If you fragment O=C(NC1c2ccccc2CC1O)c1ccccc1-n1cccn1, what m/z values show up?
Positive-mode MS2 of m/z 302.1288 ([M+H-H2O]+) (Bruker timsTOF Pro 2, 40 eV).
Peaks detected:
(77.0386,3%) (C6H5+),(79.0542,7%) (C6H7+),(91.0542,9%) (C7H7+),(103.0544,5%) (C8H7+),(105.0700,43%) (C8H9+),(115.0544,16%) (C9H7+),(116.0525,7%),(129.0431,2%),(133.0652,100%) (C9H9O+),(143.0604,8%) (C9H7N2+),(170.0716,66%) (C10H8N3+),(171.0557,18%) (C10H7N2O+)
Collision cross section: 164.5
